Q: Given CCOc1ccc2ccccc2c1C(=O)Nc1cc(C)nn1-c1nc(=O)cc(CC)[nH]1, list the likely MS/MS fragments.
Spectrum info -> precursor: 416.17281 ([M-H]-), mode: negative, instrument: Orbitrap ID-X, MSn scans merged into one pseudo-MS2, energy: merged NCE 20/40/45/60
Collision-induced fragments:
41.99835	376 (CNO-);
115.05534	259 (C9H7-);
138.06722	293;
139.05121	250;
143.05014	999 (C10H7O-);
168.04539	649 (C11H6NO-);
246.13576	292;
248.08292	955 (C15H10N3O-)
